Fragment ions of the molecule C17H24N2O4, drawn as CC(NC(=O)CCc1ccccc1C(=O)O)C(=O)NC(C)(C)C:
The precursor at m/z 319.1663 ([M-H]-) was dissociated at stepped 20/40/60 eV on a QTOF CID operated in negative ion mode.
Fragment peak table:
{"ions": [[87.0562, 6.3, "C3H7N2O-"], [126.0920, 4.1, "C7H12NO-"], [127.0875, 2.3, "C6H11N2O-"], [131.0498, 4.7, "C9H7O-"], [143.1190, 75.5, "C7H15N2O-"], [169.0983, 2.8, "C8H13N2O2-"], [275.1766, 52.0, "C16H23N2O2-"], [319.1663, 100.0, "C17H23N2O4-"]]}
CCS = 256.7
